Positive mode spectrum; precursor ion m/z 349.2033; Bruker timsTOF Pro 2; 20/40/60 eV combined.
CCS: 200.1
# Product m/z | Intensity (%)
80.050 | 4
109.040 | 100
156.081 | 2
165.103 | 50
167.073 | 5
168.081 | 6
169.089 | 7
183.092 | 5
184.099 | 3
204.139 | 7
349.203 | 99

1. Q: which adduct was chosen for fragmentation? [M+H]+
2. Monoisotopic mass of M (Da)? 348.1950
3. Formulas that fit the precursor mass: C21H24N4O (+2.9 ppm), C15H26F2N4O3 (-3.7 ppm), C10H24N10O4 (-6.2 ppm); 32 CHNOPSFCl formulas within 10 ppm
4. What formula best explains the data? C21H24N4O
5. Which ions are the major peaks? 169.089 C12H11N+, 165.103 C9H13N2O+, 109.040 C5H5N2O+
6. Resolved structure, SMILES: Cc1c(C(=O)NC(c2ccccc2)c2ccncc2)cnn1CC(C)C
